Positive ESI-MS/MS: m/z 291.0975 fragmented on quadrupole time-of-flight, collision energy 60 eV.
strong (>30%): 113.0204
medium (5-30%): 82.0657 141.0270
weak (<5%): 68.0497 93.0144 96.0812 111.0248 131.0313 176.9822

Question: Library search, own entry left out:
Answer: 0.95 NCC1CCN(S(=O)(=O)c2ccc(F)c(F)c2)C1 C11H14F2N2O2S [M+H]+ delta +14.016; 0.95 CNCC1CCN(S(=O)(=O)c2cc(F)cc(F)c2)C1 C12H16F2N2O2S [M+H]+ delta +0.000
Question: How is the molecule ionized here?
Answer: [M+H]+
Question: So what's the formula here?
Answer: C12H16F2N2O2S
Question: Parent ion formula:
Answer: C12H17F2N2O2S+
Question: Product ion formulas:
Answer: 113.0204 C6H3F2+; 82.0657 C5H8N+
Question: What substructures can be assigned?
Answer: secondary amine; sulfonamide; benzene ring; pyrrolidine; aryl fluoride
Question: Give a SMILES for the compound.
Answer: C1CC(CNC)CN1S(=O)(=O)c1ccc(F)c(F)c1
